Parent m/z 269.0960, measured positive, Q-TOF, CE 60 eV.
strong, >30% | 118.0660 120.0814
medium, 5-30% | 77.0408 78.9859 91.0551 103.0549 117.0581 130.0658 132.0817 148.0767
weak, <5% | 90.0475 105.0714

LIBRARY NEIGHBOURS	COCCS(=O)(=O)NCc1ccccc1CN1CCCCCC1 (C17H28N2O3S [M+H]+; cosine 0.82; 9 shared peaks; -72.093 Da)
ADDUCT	[M+H]+
FORMULA	C12H16N2O3S
GROUPS	amide; sulfonamide; benzene ring
SMILES	CN(CC(=O)N1CCc2ccccc21)S(C)(=O)=O
